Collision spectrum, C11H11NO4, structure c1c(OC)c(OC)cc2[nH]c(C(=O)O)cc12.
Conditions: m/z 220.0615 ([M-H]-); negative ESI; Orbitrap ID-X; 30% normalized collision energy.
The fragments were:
146.0246: 92 "C8H4NO2-"; 160.0403: 2 "C9H6NO2-"; 161.0480: 100 "C9H7NO2-"; 176.0715: 18 "C10H10NO2-"
